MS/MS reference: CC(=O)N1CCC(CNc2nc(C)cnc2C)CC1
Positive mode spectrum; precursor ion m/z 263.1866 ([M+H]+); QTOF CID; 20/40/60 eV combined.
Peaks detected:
minor, up to 5% | 107.061 [C6H7N2+] 124.087 [C6H10N3+] 136.087 [C7H10N3+]
moderate, 5 to 30% | 140.107 [C8H14NO+]
major, over 30% | 98.097 [C6H12N+] 263.188 [C14H23N4O+]
CCS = 159.3
